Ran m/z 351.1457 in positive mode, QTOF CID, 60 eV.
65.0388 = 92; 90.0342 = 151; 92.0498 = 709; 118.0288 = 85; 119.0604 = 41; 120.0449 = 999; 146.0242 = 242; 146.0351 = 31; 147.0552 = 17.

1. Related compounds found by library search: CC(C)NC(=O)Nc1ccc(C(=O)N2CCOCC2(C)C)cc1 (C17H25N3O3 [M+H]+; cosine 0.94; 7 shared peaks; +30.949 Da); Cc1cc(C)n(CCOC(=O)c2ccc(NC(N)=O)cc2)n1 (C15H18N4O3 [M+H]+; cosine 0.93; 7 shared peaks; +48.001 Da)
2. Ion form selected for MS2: [M+H]+
3. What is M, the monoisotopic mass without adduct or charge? 350.1379
4. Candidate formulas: C13H23ClF4N2O2 (0.0 ppm), C14H21F3N4OS (-1.1 ppm), C19H18N4O3 (+1.5 ppm), C11H22N6O5S (+3.4 ppm), C16H24F2O4S (+6.0 ppm); 76 CHNOPSFCl formulas within 10 ppm
5. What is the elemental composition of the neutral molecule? C19H18N4O3
6. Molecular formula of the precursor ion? C19H19N4O3+
7. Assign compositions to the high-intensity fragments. 146.0351 C7H4N3O+; 146.0242 C8H4NO2+; 120.0449 C7H6NO+; 119.0604 C7H7N2+; 118.0288 C7H4NO+; 92.0498 C6H6N+; 90.0342 C6H4N+
8. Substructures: amide; lactam; urea; benzene ring
9. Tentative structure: O=C1CN(C(=O)c2ccc(NC(=O)NC3CC3)cc2)c2ccccc2N1
